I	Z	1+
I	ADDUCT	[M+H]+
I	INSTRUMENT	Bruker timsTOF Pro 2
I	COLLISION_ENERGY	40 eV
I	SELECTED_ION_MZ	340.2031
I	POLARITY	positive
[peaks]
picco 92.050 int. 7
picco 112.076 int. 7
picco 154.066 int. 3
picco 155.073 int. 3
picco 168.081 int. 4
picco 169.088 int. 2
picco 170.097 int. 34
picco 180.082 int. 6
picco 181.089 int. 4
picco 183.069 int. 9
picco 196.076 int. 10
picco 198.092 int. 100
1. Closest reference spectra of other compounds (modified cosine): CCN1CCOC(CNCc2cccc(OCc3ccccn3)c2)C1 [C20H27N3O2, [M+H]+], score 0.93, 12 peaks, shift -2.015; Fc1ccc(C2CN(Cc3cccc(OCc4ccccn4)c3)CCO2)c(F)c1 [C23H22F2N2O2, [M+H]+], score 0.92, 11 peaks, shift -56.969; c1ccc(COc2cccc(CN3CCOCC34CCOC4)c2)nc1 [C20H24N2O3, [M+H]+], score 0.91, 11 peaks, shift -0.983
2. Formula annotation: C20H25N3O2
3. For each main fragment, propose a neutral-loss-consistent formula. 198.092 C13H12NO+; 196.076 C13H10NO+; 170.097 C12H12N+
4. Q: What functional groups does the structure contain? tertiary amine, benzene ring, pyridine, morpholine, pyrrolidine
5. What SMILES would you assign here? CN1CCOC2CN(Cc3cccc(OCc4ccccn4)c3)CC21
6. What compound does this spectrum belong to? 2-{[3-({4-methyl-octahydropyrrolo[3,4-b][1,4]oxazin-6-yl}methyl)phenoxy]methyl}pyridine
